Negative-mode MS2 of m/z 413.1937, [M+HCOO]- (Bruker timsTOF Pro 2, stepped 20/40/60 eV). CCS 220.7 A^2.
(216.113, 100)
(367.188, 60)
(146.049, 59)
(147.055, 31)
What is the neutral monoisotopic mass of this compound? 368.1961. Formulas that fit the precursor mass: C19H24N6O2 (-1.6 ppm), C10H26FN10O2P (-1.9 ppm), C16H25FN6O3 (-4.7 ppm), C24H29FS (-5.2 ppm), C14H30FN4O4P (-9.2 ppm); 53 CHNOPSFCl formulas within 10 ppm. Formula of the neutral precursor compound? C19H24N6O2. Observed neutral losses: CH2O2 (formic acid from the adduct) to 367.188. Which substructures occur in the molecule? urea; benzene ring; piperazine; pyrazole. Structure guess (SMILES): Cc1ccc2oc(N3CCN(C(=O)NCCc4cnn(C)c4)CC3)nc2c1.
